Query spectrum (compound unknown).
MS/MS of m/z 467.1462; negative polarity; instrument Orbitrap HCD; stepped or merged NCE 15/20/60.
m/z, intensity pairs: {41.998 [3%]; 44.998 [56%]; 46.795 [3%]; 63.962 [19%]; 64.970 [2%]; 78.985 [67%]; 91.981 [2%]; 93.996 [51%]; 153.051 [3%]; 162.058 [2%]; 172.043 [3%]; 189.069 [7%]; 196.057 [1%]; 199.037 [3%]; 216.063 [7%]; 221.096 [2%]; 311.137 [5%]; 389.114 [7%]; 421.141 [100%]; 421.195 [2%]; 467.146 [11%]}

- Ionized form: [M+HCOO]-
- So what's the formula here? C18H25F3N2O4S
- Proposed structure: COC1(CNC(=O)CCc2ccc(C(F)(F)F)cc2)CCN(S(C)(=O)=O)CC1
